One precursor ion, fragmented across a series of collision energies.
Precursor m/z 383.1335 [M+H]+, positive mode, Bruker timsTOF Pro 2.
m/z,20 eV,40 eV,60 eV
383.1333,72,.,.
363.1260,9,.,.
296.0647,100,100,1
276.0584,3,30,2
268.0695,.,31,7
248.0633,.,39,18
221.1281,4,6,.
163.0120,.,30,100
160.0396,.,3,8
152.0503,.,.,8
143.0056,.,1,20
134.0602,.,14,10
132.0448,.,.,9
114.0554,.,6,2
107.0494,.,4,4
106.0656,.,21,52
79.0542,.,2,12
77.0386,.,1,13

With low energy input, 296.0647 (C13H9F3N3O2+) is the prominent product ion; with high energy input, 163.0120 (C5H2F3N2O+) is.
formula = C17H17F3N4O3
smiles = Cc1ccc(NC(=O)c2[nH]ncc2C(F)(F)F)cc1C(=O)N1CCOCC1
name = N-[4-methyl-3-(morpholine-4-carbonyl)phenyl]-4-(trifluoromethyl)-1H-pyrazole-5-carboxamide
